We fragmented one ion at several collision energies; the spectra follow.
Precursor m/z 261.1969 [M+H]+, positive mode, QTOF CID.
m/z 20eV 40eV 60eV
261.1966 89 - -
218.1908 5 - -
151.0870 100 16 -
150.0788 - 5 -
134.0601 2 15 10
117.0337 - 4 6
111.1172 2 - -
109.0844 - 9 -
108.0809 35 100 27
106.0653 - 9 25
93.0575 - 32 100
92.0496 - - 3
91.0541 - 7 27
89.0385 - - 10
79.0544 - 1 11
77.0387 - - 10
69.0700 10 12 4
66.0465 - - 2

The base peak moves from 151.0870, C8H11N2O+, at the lowest energy to 93.0575, C6H7N+, at the highest.
Question: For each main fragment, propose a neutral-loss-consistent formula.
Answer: 151.0870 C8H11N2O+, 134.0601 C8H8NO+, 108.0809 C7H10N+, 106.0653 C7H8N+, 93.0575 C6H7N+, 91.0541 C7H7+, 79.0544 C6H7+, 77.0387 C6H5+
Question: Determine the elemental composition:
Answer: C16H24N2O
Question: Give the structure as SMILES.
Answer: Cc1ccc(C(N)=O)cc1NCCCC1CCCC1
